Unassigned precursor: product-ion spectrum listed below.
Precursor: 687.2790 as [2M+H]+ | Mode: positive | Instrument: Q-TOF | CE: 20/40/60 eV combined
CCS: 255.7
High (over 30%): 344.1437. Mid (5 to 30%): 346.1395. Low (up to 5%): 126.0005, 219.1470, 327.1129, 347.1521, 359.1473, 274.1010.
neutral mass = 343.1354
precursor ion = C36H43N6O4S2+
fragments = 126.0005 C5H4NOS+
formula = C18H21N3O2S
rdbe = 10
groups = amide, benzene ring
smiles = Cc1nscc1C(=O)N1CCCc2c(NC(=O)C(C)C)cccc21
